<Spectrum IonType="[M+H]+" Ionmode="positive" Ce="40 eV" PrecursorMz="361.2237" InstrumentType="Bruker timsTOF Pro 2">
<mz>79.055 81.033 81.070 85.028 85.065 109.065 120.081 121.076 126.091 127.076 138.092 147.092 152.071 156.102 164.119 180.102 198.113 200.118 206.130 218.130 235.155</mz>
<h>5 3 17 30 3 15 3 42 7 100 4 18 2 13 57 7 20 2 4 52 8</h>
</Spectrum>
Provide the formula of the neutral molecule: C19H28N4O3. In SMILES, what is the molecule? O=C(CCC1CCCO1)NCCC(=O)N1CCN(c2ccccn2)CC1.
